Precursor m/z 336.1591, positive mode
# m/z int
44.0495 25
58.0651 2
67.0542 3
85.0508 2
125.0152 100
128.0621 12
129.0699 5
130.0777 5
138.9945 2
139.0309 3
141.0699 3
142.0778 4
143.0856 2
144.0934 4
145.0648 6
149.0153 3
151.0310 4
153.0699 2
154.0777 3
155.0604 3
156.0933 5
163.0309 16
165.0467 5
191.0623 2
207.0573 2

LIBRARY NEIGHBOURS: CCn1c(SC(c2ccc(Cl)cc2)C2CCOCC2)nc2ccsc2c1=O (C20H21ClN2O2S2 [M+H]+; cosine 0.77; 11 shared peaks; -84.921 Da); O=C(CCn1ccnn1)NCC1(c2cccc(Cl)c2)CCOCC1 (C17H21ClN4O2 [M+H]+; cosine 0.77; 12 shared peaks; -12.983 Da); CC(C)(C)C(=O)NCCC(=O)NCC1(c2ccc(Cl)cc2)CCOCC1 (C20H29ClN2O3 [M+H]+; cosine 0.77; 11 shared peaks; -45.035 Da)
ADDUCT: [M+H]+
CANDIDATE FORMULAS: C11H19F2N7O3 (+0.2 ppm), C16H22ClN5O (+1.6 ppm), C16H24F3NOS (-3.7 ppm), C18H22FNO4 (-4.4 ppm); 22 CHNOPSFCl formulas within 5 ppm
FORMULA: C16H22ClN5O
FRAGMENTS: 165.0467 C10H10Cl+; 163.0309 C10H8Cl+; 156.0933 C12H12+; 145.0648 C10H9O+; 130.0777 C10H10+; 128.0621 C10H8+; 125.0152 C7H6Cl+; 44.0495 C2H6N+
DIAGNOSTIC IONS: 125.0152 = chlorobenzyl
SMILES: CC(NCC1(c2ccc(Cl)cc2)CCOCC1)c1nnnn1C
INSTRUMENT: Orbitrap ID-X
COLLISION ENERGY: NCE 60%
